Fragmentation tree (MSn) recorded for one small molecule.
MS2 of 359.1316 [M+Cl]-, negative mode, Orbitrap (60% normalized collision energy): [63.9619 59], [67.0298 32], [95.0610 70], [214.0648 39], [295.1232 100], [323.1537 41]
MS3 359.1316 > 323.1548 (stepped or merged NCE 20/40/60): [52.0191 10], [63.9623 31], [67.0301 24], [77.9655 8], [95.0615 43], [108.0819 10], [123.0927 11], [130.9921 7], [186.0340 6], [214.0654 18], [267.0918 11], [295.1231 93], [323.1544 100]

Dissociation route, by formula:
C15H24ClN4O2S- -(ClH)-> C15H23N4O2S-
FORMULA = C15H24N4O2S
SMILES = O=S(=O)(NC1CCNC12CCC2)c1ccnn1CC1CCC1
